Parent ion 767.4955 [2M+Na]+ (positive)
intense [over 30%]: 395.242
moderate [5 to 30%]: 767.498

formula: C21H32N4O2
precursor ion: C42H64N8NaO4+
fragments: 395.242 C21H32N4NaO2+
instrument: Bruker timsTOF Pro 2
collision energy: 20 eV
ccs: 272.1
